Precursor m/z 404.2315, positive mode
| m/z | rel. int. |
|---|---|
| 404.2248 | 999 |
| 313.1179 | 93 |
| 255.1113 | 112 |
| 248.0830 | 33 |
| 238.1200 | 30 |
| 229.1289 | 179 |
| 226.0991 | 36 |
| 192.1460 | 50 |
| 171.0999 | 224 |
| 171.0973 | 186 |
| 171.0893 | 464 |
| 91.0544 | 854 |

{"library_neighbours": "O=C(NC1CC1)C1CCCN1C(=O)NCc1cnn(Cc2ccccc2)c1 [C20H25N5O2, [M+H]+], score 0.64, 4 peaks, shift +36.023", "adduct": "[M+Na]+", "formula": "C23H31N3O2", "diagnostic_ions": "91.0544 = benzyl/tropylium", "rdbe": "10", "groups": "tertiary amine; urea; benzene ring; morpholine", "smiles": "CC(CCc1ccccc1)NC(=O)NC(CN1CCOCC1)c1ccccc1", "instrument": "Bruker timsTOF Pro 2", "collision_energy": "stepped 20/40/60 eV", "ccs": "198.7"}
